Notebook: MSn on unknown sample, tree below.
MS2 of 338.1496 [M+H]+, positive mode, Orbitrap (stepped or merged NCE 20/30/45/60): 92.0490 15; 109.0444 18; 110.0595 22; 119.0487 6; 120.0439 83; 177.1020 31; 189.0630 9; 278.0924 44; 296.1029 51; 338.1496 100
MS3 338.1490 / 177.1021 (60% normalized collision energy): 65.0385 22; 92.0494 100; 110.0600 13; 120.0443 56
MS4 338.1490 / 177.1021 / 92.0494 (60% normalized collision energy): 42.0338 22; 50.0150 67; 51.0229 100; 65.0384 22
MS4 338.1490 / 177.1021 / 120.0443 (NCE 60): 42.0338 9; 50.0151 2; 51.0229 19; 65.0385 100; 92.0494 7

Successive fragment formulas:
C19H20N3O3+, minus C9H7NO2 gives C10H13N2O+, minus C4H7NO gives C6H6N+
C19H20N3O3+, minus C9H7NO2 gives C10H13N2O+, minus C3H7N gives C7H6NO+
Q: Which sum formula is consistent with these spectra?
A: C19H19N3O3
Q: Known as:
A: 6-methyl-N-{3-[(2-oxo-2H-chromen-4-yl)amino]propyl}nicotinamide
Q: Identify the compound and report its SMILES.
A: N(CCCNc1cc(=O)oc2ccccc12)C(=O)c1ccc(C)nc1
